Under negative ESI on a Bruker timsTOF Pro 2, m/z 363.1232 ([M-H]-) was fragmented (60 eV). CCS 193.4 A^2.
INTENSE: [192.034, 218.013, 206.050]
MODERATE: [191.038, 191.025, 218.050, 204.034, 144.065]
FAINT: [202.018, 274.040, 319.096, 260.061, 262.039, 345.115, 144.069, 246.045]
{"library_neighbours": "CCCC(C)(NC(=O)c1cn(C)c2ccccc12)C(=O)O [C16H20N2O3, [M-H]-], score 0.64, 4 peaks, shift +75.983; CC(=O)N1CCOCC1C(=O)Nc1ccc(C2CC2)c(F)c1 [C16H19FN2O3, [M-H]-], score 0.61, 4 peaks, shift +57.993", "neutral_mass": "364.1302", "candidate_formulas": "C17H21ClN4O3 (+0.7 ppm), C20H19F3O3 (+5.1 ppm), C18H21F5S (+5.7 ppm), C9H22ClFN6O6 (+8.6 ppm); 108 CHNOPSFCl formulas within 10 ppm", "formula": "C17H21ClN4O3", "smiles": "CN1CCOC(C(=O)Nc2cc(-c3ccc(Cl)cc3)nn2CCO)C1"}
